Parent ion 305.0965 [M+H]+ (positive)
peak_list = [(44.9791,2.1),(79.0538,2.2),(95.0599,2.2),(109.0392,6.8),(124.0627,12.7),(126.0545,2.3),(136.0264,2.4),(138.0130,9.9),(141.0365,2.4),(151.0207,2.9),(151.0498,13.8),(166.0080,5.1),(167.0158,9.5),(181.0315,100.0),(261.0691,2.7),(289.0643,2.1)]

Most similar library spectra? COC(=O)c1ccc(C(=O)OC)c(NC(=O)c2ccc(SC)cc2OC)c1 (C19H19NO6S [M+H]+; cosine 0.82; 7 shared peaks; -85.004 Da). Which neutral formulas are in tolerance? C10H11F3N6O2 (-1.1 ppm), C23H12O (+1.3 ppm), C10H19F2O6P (+1.6 ppm), C13H21O4PS (-2.0 ppm), C15H16N2O3S (+3.5 ppm); 29 CHNOPSFCl formulas within 5 ppm. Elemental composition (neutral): C15H16N2O3S. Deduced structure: COc1ccc(NC(=O)c2ccc(SC)cc2OC)cn1. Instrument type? Orbitrap ID-X. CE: NCE 60%.
